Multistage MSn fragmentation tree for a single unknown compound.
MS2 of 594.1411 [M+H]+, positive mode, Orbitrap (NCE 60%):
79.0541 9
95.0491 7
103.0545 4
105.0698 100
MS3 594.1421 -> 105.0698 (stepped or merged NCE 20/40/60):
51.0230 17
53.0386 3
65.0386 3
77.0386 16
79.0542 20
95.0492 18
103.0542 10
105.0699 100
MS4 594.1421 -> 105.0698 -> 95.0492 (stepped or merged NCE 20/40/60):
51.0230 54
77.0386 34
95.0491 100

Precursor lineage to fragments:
C34H28NO5S2+ -(C26H19NO5S2)-> C8H9+
formula	C34H27NO5S2
smiles	c1(C(=O)c2ccccc2-c2ccc3c(c2)S(=O)(=O)Cc2cc(C(=O)NCc4ccc(C)cc4)sc2-3)ccc(OC)cc1
